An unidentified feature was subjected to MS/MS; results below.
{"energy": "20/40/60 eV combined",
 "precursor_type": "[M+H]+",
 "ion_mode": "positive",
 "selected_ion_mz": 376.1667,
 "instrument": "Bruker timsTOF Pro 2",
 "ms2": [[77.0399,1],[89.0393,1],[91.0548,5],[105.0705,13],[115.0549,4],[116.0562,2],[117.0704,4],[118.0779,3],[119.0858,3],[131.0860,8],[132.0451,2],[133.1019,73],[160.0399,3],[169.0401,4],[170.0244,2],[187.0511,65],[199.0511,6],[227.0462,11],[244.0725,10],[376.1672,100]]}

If [M+H]+ is correct, the neutral compound is 376.1667 - 1.0073 = 375.1594 Da.
The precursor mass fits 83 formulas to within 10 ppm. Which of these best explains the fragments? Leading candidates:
C19H22FN3O4 0.0 ppm, 99%
C15H21N9OS +1.2 ppm, 99%
C22H21N3O3 +3.0 ppm, 98%
Fragment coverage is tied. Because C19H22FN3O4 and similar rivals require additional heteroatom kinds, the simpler C22H21N3O3 is chosen (+3.0 ppm; RDBE 14).
Subformula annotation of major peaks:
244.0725 C12H10N3O3+, loss of C10H12
227.0462 C12H7N2O3+, loss of C10H15N
199.0511 C11H7N2O2+, loss of C11H15NO
187.0511 C10H7N2O2+, loss of C12H15NO
133.1019 C10H13+, loss of C12H9N3O3
131.0860 C10H11+, loss of C12H11N3O3
105.0705 C8H9+, loss of C14H13N3O3
The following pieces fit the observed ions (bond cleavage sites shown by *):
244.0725 *NC(=O)Cn1cnc2c(oc3ccccc32)c1=O
227.0462 *C(=O)Cn1cnc2c(oc3ccccc32)c1=O
199.0511 *Cn1cnc2c(oc3ccccc32)c1=O
187.0511 *n1cnc2c(oc3ccccc32)c1=O
Formula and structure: C22H21N3O3; Cc1ccc(C)c(C(C)NC(=O)Cn2cnc3c(oc4ccccc43)c2=O)c1
